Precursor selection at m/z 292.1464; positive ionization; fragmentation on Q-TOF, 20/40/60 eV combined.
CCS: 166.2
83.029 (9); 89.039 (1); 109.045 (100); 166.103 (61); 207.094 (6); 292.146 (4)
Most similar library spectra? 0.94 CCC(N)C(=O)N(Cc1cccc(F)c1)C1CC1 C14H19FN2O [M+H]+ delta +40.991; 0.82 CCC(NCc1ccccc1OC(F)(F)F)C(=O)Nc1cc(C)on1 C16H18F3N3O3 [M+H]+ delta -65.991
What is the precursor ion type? [M+H]+
Neutral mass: 291.1383
Candidate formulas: C17H22ClNO (+0.5 ppm), C15H18FN3O2 (+2.8 ppm), C14H23ClFNO2 (-3.5 ppm), C12H22FN3O2S (-8.8 ppm); 19 CHNOPSFCl formulas within 10 ppm
Elemental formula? C15H18FN3O2
Can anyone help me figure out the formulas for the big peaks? 207.094 C11H12FN2O+, 166.103 C10H13FN+, 109.045 C7H6F+
Does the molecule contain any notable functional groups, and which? amide; tertiary amine; benzene ring; aryl fluoride
Name: 2-{[(2-fluorophenyl)methyl](methyl)amino}-N-(3-methyl-1,2-oxazol-5-yl)propanamide
SMILES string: Cc1cc(NC(=O)C(C)N(C)Cc2ccccc2F)on1
